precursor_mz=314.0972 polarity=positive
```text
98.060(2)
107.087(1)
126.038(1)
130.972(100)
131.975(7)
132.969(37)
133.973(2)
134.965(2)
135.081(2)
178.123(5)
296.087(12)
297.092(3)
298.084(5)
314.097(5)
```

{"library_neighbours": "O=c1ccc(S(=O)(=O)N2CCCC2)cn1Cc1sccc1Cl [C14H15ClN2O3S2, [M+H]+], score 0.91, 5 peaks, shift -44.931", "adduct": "[M+H]+", "neutral_mass": "313.0903", "candidate_formulas": "C15H20ClNO2S (-1.3 ppm), C9H16FN3O8 (-7.1 ppm), C10H17ClF5NO2 (+10.0 ppm); 54 CHNOPSFCl formulas within 10 ppm", "formula": "C15H20ClNO2S", "fragments": "296.087 C15H19ClNOS+, 178.123 C11H16NO+, 130.972 C5H4ClS+", "neutral_losses": "H2O (water) to 296.087", "rdbe": "6", "smiles": "CN(Cc1ccc(Cl)s1)C(=O)CC1CC(O)C12CCC2", "instrument": "Bruker timsTOF Pro 2", "collision_energy": "20 eV", "ccs": "172.2"}
